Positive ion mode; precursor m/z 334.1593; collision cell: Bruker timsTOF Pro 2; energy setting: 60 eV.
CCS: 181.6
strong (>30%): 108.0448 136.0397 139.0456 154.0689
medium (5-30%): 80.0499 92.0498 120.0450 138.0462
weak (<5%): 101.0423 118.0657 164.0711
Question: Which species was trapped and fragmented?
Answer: [M+H]+
Question: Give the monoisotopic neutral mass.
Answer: 333.1511
Question: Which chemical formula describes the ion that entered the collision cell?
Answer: C17H24N3O2S+
Question: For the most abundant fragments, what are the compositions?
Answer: 154.0689 C8H12NS+; 139.0456 C7H9NS+; 136.0397 C7H6NO2+; 108.0448 C6H6NO+; 80.0499 C5H6N+
Question: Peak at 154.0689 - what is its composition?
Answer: C8H12NS+
Question: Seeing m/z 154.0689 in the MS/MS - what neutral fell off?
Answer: C9H12N2O2
Question: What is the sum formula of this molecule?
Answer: C17H23N3O2S
Question: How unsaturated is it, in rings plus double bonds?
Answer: 8
Question: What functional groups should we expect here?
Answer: amide; pyridine; thiazole
Question: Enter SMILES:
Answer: CCOc1nc(C)ccc1C(=O)NCCc1nc(CC)c(C)s1
